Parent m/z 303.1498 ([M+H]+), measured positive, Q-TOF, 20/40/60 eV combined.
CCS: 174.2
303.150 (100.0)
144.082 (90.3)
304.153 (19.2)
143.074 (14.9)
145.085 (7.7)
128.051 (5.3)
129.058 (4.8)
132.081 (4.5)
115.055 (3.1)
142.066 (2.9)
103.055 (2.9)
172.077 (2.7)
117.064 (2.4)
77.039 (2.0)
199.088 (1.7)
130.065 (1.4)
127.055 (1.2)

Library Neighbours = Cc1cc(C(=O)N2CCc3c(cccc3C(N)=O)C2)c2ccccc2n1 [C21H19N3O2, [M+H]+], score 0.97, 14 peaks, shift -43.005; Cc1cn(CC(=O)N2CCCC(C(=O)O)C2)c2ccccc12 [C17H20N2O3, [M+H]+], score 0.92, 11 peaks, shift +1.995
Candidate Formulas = C14H23ClF4 (+0.3 ppm), C7H17F3N8O2 (-0.4 ppm), C20H18N2O (+2.0 ppm), C19H23ClO (-4.0 ppm), C13H15FN8 (+7.1 ppm); 33 CHNOPSFCl formulas within 10 ppm
Formula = C20H18N2O
Name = 2-methyl-4-(1,2,3,4-tetrahydroisoquinoline-2-carbonyl)quinoline
Smiles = Cc1cc(C(=O)N2CCc3ccccc3C2)c2ccccc2n1
